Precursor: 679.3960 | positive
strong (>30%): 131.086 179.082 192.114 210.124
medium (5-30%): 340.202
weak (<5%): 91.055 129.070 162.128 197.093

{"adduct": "[2M+H]+", "formula": "C20H25N3O2", "fragments": "340.202 C20H26N3O2+; 210.124 C10H16N3O2+; 192.114 C10H14N3O+; 179.082 C9H11N2O2+; 131.086 C10H11+; 91.055 C7H7+", "diagnostic_ions": "91.055 = benzyl/tropylium", "smiles": "CCc1n[nH]c(=O)c(C(=O)N(C)C2CCc3ccccc3C2)c1CC", "instrument": "Bruker timsTOF Pro 2", "collision_energy": "60 eV", "ccs": "261.2"}
